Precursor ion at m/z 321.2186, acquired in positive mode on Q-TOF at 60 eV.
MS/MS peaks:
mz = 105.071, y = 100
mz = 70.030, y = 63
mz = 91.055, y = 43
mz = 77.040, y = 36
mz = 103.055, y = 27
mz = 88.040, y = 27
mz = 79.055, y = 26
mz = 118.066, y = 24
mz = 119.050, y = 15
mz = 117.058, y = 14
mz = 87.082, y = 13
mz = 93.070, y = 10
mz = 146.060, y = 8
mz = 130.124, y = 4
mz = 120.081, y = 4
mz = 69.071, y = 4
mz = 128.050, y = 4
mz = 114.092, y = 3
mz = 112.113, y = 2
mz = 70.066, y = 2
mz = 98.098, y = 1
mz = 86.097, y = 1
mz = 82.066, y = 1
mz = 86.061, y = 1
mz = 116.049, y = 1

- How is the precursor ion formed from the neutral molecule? [M+H]+
- Which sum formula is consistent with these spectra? C18H28N2O3
- Annotation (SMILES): CCOCc1ccccc1CNC(=O)N1CCOC(C)(CC)C1
